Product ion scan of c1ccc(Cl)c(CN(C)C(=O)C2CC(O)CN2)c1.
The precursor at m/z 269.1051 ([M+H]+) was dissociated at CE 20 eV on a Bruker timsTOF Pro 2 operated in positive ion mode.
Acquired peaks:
faint, <5% at m/z 210.0695.
moderate, 5-30% at m/z 125.0154.
intense, >30% at m/z 86.0602 / 156.0579 / 269.1058.
